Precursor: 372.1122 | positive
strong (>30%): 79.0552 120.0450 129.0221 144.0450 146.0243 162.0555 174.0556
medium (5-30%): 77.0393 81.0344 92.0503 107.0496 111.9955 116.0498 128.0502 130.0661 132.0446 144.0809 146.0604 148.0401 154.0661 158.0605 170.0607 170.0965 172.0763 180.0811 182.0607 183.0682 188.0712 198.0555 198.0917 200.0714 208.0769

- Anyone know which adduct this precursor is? [M+H]+
- Candidate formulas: C15H19FN3O5P (+0.8 ppm), C19H18ClN3O3 (+3.4 ppm), C17H20ClF2N3S (+4.0 ppm), C12H23ClN3O6P (+9.8 ppm); 112 CHNOPSFCl formulas within 10 ppm
- Determine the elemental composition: C19H18ClN3O3
- Note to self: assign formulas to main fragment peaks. 200.0714 C12H10NO2+; 174.0556 C10H8NO2+; 162.0555 C9H8NO2+; 146.0243 C8H4NO2+; 144.0450 C9H6NO+; 129.0221 C5H6ClN2+; 120.0450 C7H6NO+; 79.0552 C6H7+
- What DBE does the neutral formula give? 12
- Substructures: amide, benzene ring, pyridine, aryl chloride
- Putative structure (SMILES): c1(NC(=O)C2CC3CCC2O3)ccccc1C(=O)Nc1ccc(Cl)cn1
- Common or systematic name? (1S,2R,4R)-N-{2-[(5-chloropyridin-2-yl)carbamoyl]phenyl}-7-oxabicyclo[2.2.1]heptane-2-carboxamide
- Instrument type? Bruker timsTOF Pro 2
- Collision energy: 60 eV
- Collision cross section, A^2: 185.1
